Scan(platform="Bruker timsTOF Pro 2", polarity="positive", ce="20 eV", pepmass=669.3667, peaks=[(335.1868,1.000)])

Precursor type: [2M+H]+. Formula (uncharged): C20H22N4O. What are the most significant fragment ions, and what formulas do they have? 335.1868 C20H23N4O+.
